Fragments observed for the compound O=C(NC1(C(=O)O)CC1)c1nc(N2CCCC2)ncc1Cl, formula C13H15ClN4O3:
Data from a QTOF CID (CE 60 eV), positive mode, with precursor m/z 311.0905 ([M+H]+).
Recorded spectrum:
{"mz_values": [201.078,187.062,182.049,179.012,154.017,153.022,140.002,128.002,112.991,100.991,87.996,85.980],
 "intensity_values": [0.08,0.03,0.19,0.03,0.08,0.05,1.00,0.12,0.41,0.04,0.03,0.17],
 "annotation": ["C10H9N4O+","C9H7N4O+","C8H9ClN3+","","C6H5ClN3+","C7H6ClN2+","C5H3ClN3+","C4H3ClN3+","C4H2ClN2+","","",""]}
CCS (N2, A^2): 170.7
